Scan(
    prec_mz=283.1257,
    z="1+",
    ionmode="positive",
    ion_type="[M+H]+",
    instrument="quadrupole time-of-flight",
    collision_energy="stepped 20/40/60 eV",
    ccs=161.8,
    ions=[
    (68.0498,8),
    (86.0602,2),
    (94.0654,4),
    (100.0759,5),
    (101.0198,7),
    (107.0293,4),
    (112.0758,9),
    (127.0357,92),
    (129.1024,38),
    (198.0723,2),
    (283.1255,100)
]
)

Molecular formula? C14H16F2N2O2. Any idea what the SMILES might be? O=C(Cc1cccc(F)c1F)N1CCOC2CNCC21.
